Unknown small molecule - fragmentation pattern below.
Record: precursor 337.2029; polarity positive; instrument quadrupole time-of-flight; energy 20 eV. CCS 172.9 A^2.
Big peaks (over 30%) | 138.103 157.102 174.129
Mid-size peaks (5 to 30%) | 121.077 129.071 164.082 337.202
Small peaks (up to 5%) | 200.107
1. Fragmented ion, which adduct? [M+H]+
2. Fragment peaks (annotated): 174.129 C12H16N+; 164.082 C8H10N3O+; 157.102 C12H13+; 138.103 C7H12N3+; 121.077 C7H9N2+
3. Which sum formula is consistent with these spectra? C20H24N4O
4. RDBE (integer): 11
5. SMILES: C(NC(=O)NC1CCc2[nH]ncc2C1)C1CC12CCc1ccccc12
6. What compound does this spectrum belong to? 3-({2',3'-dihydrospiro[cyclopropane-1,1'-inden]-3-yl}methyl)-1-(4,5,6,7-tetrahydro-1H-indazol-5-yl)urea
